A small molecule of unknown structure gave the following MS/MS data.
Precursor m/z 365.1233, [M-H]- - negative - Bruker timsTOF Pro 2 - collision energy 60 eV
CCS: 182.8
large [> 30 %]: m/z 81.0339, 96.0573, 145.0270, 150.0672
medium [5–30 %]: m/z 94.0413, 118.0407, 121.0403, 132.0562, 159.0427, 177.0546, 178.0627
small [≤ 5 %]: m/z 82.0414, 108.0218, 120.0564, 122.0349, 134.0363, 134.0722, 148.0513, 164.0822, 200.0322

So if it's [M-H]-, the molecule itself is 365.1233 + 1.0073 = 366.1306 Da.
At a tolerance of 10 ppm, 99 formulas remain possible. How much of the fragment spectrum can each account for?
C12H23N4O7P +0.4 ppm, 100%
C17H17F3N4O2 +0.6 ppm, 100%
C15H14N10O2 +1.2 ppm, 100%
C12H15FN10O3 -1.9 ppm, 100%
C15H22N6OS2 +2.5 ppm, 100%
Fragment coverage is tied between C17H17F3N4O2 and C15H14N10O2; the assignment is C17H17F3N4O2 (+0.6 ppm, RDBE 10).
So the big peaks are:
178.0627 C8H8N3O2-, loss of C9H8F3N
159.0427 C8H6F3-, loss of C9H10N4O2
150.0672 C7H8N3O-, loss of C10H8F3NO
145.0270 C7H4F3-, loss of C10H12N4O2
132.0562 C7H6N3-, loss of C10H10F3NO2
121.0403 C6H5N2O-, loss of C11H11F3N2O
118.0407 C6H4N3-, loss of C11H12F3NO2
96.0573 C4H6N3-, loss of C13H10F3NO2
81.0339 C5H5O-, loss of C12H11F3N4O
Cleaved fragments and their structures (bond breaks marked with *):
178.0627 *C(=O)CC(*)C(=O)Nc1ccnn1C
159.0427 *Cc1cccc(C(F)(F)F)c1
145.0270 *c1cccc(C(F)(F)F)c1
96.0573 *Nc1ccnn1C
Compound: N-(1-methyl-1H-pyrazol-5-yl)-5-oxo-1-{[3-(trifluoromethyl)phenyl]methyl}pyrrolidine-3-carboxamide. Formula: C17H17F3N4O2. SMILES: Cn1nccc1NC(=O)C1CC(=O)N(Cc2cccc(C(F)(F)F)c2)C1.
